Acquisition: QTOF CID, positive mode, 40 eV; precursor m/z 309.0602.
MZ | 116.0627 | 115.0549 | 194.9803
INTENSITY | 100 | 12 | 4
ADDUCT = [M+H]+
FORMULA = C14H17BrN2O
FRAGMENTS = 194.9803 C9H8Br+; 116.0627 C9H8+; 115.0549 C9H7+
SMILES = NC1CCN(C(=O)C2(c3ccc(Br)cc3)CC2)C1
